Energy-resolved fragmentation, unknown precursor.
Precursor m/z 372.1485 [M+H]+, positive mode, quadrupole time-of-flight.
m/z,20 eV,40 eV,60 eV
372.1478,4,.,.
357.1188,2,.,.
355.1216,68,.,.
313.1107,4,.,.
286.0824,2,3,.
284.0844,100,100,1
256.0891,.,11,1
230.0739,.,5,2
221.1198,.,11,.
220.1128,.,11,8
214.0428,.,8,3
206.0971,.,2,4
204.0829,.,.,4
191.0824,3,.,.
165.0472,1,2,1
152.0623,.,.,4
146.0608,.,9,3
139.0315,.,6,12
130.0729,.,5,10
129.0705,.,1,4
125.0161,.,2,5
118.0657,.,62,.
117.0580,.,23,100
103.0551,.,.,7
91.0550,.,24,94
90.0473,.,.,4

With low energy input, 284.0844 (C17H15ClNO+) is the prominent product ion; with high energy input, 117.0580 (C8H7N+) is.
Main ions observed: 355.1216 C20H20ClN2O2+, 284.0844 C17H15ClNO+, 256.0891 C16H15ClN+, 221.1198 C16H15N+, 220.1128 C16H14N+, 139.0315 C8H8Cl+, 118.0657 C8H8N+, 117.0580 C8H7N+. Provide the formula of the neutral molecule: C20H22ClN3O2. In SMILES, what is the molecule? NC(=O)CCNC(=O)c1cccc(NC2CC(c3ccccc3Cl)C2)c1. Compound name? 3-[(3-{[3-(2-chlorophenyl)cyclobutyl]amino}phenyl)formamido]propanamide.
